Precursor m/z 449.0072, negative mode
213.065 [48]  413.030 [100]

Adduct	[M+Cl]-
Formula	C20H16BrFN2O2
Precursor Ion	C20H16BrClFN2O2-
Neutral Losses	ClH (hydrogen chloride) to 413.030
Name	N-[(1R,2S)-2-(4-bromo-3-fluorophenyl)cyclopropyl]-2-methyl-1-oxo-1,2-dihydroisoquinoline-4-carboxamide
Smiles	Cn1cc(C(=O)NC2CC2c2ccc(Br)c(F)c2)c2ccccc2c1=O
Instrument	Orbitrap ID-X
Collision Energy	20% (normalized)
